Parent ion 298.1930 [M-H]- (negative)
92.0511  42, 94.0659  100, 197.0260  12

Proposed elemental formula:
C18H25N3O
Assign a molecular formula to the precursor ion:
C18H24N3O-
What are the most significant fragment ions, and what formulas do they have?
94.0659 C6H8N-, 92.0511 C6H6N-
Canonical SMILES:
CC1CC(C#N)(C(=O)NCC(Nc2ccccc2)C(C)C)C1
Which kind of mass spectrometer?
Bruker timsTOF Pro 2
Collision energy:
60 eV
Collision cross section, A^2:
178.6
